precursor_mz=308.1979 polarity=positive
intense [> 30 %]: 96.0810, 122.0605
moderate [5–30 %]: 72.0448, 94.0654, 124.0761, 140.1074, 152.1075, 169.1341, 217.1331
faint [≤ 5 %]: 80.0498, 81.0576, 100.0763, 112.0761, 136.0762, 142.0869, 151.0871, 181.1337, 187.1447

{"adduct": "[M+H]+", "formula": "C16H25N3O3", "precursor_ion": "C16H26N3O3+", "fragments": "169.1341 C9H17N2O+; 122.0605 C7H8NO+; 96.0810 C6H10N+", "groups": "amide; alcohol; tertiary amine; pyridine; piperidine", "smiles": "Cc1ccc(O)c(CN2CCCC(O)(CC(=O)N(C)C)C2)n1", "instrument": "Bruker timsTOF Pro 2", "collision_energy": "40 eV", "ccs": "173.7"}
